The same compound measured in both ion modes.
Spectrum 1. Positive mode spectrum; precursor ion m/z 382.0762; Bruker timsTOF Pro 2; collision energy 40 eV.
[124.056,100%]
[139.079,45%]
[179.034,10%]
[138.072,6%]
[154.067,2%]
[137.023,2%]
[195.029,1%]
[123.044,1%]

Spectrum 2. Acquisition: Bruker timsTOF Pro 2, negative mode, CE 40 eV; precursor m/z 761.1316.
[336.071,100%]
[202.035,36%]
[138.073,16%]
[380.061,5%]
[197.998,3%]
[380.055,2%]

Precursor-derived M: 381.0689 from 382.0762 as [M+H]+, 381.0694 from 761.1316 as [2M-H]-.
Formula	C17H16FNO6S
Fragments	from the [M+H]+ precursor, 179.034 C9H7O4+, 138.072 C8H9FN+, 124.056 C7H7FN+
Smiles	c12c(cc(S(=O)(=O)N(CC)c3cccc(F)c3)cc1C(=O)O)OCCO2
